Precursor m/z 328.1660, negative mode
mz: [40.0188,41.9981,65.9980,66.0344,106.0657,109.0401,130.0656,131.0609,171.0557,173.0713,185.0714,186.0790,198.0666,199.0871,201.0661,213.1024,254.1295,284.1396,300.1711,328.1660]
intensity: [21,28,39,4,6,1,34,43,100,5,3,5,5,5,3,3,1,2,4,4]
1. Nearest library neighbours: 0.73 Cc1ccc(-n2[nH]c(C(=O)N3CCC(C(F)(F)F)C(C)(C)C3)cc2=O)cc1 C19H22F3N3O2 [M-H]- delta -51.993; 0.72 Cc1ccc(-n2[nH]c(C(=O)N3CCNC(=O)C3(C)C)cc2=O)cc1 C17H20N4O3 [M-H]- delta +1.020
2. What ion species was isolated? [M-H]-
3. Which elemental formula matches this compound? C18H23N3O3
4. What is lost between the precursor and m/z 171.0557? C8H15NO2
5. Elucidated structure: O=c1cc(C(=O)N2CCOCC2(C)CC)[nH]n1-c1ccc(C)cc1
6. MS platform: Orbitrap ID-X
7. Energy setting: 60% (normalized)
